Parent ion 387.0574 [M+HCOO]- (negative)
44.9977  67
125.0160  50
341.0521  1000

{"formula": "C18H15ClN2OS", "smiles": "c1cc(Cl)ccc1CC(=O)Nc1cccc(-c2csc(C)n2)c1", "name": "2-(4-chlorophenyl)-N-[3-(2-methyl-1,3-thiazol-4-yl)phenyl]acetamide", "instrument": "Orbitrap ID-X", "collision_energy": "NCE 15%"}
